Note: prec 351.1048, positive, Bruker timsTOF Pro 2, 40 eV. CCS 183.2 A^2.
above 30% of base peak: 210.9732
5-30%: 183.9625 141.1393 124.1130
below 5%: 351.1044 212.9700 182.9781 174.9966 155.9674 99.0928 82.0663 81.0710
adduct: [M+H]+
formula: C16H19ClN4OS
smiles: CC1CC(NC(=O)c2c[nH]nc2-c2ccc(Cl)s2)CN1C1CC1
